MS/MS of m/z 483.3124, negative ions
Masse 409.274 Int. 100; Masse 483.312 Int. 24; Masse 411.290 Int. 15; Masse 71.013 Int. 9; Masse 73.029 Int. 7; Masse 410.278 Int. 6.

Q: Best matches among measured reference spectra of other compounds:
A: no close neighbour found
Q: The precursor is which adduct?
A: [M-H]-
Q: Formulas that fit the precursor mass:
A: C30H44O5 (+1.7 ppm), C21H49N4O4PS (-3.2 ppm), C31H45FOS (+4.5 ppm); 43 CHNOPSFCl formulas within 5 ppm
Q: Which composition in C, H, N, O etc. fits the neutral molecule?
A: C30H44O5
Q: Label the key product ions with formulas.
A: 411.290 C27H39O3-; 409.274 C27H37O3-; 73.029 C3H5O2-; 71.013 C3H3O2-
Q: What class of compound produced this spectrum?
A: Prenol lipids
Q: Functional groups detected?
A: carboxylic acid, alcohol, prenyl
Q: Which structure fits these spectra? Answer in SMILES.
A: C=C(C)C1CC=C2C(=CCC3(C)C(C(CCC=C(C)C)C(=O)O)C(O)CC23C)C1(C)CCC(=O)O
Q: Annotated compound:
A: Poricoic acid B
Q: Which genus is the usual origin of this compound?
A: Wolfiporia
Q: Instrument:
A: Orbitrap ID-X
Q: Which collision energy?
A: 45% (normalized)
